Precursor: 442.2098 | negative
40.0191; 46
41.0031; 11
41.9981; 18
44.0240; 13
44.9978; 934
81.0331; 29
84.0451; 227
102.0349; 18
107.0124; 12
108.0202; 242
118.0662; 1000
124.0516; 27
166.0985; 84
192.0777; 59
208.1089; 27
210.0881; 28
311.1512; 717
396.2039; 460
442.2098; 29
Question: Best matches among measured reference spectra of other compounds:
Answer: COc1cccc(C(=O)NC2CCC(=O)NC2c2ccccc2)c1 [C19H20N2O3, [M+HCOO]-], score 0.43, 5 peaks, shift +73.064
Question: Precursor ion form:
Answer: [M+HCOO]-
Question: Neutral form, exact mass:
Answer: 397.2114
Question: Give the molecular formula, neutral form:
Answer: C21H27N5O3
Question: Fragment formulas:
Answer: 396.2039 C21H26N5O3-; 311.1512 C17H19N4O2-; 118.0662 C8H8N-
Question: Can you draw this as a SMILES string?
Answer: O=C(Nc1cnn(CC2CCCO2)c1)NC(CN1CCCC1=O)c1ccccc1
Question: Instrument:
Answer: Orbitrap ID-X, MSn scans merged into one pseudo-MS2
Question: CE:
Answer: NCE 15/20/40/60 merged
